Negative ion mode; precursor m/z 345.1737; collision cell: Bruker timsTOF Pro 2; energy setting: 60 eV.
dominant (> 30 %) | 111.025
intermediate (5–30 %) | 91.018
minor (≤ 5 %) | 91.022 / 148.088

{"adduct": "[M-H]-", "formula": "C18H23FN4O2", "smiles": "O=C(CN1CCCC(c2ccn[nH]2)C1)NCCOc1ccc(F)cc1", "name": "N-[2-(4-fluorophenoxy)ethyl]-2-[3-(1H-pyrazol-5-yl)piperidin-1-yl]acetamide"}
